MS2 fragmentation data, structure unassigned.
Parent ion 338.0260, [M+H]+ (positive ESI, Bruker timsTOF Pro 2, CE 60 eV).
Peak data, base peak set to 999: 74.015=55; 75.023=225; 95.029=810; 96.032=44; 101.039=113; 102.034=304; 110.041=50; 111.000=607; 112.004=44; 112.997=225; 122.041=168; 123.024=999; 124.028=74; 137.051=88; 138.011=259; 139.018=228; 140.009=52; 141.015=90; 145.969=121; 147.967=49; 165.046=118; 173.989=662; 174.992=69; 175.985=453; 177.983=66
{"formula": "C15H10Cl2FN3O", "smiles": "Fc1ccc(-c2nnc(CNc3cc(Cl)ccc3Cl)o2)cc1"}
